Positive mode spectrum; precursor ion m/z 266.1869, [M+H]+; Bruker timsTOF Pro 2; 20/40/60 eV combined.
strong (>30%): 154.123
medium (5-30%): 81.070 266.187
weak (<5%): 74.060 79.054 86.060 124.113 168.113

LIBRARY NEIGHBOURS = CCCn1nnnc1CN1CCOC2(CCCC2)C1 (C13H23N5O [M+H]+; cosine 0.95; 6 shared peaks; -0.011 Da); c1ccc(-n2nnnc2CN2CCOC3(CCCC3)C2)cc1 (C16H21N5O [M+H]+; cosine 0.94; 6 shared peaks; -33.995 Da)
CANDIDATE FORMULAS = C7H23N9S (-0.3 ppm), C11H24FN3O3 (-2.1 ppm), C14H23N3O2 (+2.2 ppm), C13H28ClNO2 (-4.7 ppm), C9H24ClN7 (+5.5 ppm); 7 CHNOPSFCl formulas within 10 ppm
FORMULA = C14H23N3O2
PRECURSOR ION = C14H24N3O2+
SMILES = CC(C)c1nnc(CN2CCOC3(CCCC3)C2)o1
NAME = 9-{[5-(propan-2-yl)-1,3,4-oxadiazol-2-yl]methyl}-6-oxa-9-azaspiro[4.5]decane
